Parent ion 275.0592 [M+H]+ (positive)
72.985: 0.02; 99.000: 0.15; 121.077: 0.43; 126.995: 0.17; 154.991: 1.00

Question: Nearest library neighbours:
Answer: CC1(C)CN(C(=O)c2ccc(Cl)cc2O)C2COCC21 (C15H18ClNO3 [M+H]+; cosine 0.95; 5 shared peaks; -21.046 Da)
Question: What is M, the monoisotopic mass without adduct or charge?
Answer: 274.0509
Question: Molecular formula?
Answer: C14H11ClN2O2
Question: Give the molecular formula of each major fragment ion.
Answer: 154.991 C7H4ClO2+; 126.995 C6H4ClO+; 121.077 C7H9N2+; 99.000 C5H4Cl+
Question: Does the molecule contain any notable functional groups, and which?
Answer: amide; phenol; benzene ring; pyridine; aryl chloride
Question: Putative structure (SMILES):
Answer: c1cncc2c1N(C(=O)c1ccc(O)c(Cl)c1)CC2
Question: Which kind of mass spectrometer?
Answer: Bruker timsTOF Pro 2
Question: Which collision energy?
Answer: 40 eV
Question: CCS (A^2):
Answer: 163.8
